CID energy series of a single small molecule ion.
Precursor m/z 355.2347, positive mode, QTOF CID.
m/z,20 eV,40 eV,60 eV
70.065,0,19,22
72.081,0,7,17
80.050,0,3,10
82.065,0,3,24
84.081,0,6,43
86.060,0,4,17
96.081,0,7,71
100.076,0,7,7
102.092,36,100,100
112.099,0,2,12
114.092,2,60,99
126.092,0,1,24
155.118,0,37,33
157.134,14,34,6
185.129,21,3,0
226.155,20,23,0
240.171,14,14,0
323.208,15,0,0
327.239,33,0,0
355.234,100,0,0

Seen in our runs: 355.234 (C17H31N4O4+) tops the low-energy scan, 102.092 (C5H12NO+) tops the high-energy scan.
{"adduct": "[M+H]+", "fragments": "327.239 C16H31N4O3+, 323.208 C16H27N4O3+, 240.171 C12H22N3O2+, 226.155 C11H20N3O2+, 185.129 C9H17N2O2+, 157.134 C8H17N2O+, 155.118 C8H15N2O+, 126.092 C7H12NO+", "formula": "C17H30N4O4", "smiles": "COCCN1CCCN(CC(=O)N2CCCC(NC(C)=O)C2)CC1=O"}
